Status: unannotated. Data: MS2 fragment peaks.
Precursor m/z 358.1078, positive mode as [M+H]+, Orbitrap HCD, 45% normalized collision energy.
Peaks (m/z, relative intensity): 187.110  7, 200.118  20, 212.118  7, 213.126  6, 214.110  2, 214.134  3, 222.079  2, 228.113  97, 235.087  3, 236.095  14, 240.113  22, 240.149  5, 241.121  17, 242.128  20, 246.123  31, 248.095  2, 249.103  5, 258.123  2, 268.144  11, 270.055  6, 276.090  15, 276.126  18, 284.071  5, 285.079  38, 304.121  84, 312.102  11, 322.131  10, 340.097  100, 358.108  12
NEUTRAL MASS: 357.1011
FORMULA: C16H21Cl2N3O2
CLASS: Benzimidazoles
GROUPS: carboxylic acid; aniline nitrogen; benzene ring; imidazole
SMILES: Cn1c(CCCC(=O)O)nc2cc(N(CCCl)CCCl)ccc21
NAME: Bendamustine
